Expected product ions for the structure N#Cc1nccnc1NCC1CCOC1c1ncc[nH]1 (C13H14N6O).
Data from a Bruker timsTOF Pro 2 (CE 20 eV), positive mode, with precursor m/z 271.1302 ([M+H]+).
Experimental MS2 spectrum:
>30%: 139.087 [C7H11N2O+], 271.131 [C13H15N6O+]
5-30%: 133.052 [C6H5N4+], 151.087 [C8H11N2O+]
<5%: 121.077 [C7H9N2+]
CCS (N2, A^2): 157.9
